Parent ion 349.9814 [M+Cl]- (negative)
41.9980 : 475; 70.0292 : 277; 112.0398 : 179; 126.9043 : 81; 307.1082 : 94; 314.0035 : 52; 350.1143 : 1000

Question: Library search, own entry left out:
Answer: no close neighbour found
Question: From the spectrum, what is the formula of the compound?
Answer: C12H14INO
Question: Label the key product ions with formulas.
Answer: 314.0035 C12H13INO-; 126.9043 I-; 70.0292 C3H4NO-; 41.9980 CNO-
Question: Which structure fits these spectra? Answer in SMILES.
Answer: O=C(Nc1ccc(I)cc1)C1CCCC1
Question: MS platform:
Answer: Orbitrap ID-X
Question: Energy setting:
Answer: merged NCE 20/30/60
